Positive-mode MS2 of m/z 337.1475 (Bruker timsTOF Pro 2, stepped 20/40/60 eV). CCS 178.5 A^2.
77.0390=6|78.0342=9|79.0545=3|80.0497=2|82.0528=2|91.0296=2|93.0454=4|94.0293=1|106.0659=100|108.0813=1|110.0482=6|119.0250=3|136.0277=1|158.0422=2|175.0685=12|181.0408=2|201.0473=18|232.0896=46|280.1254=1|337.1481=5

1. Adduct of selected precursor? [M+H]+
2. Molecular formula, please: C16H18F2N4O2
3. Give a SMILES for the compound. CC(c1cccnc1)N(C)C(=O)Nc1cccc(OCC(F)F)n1
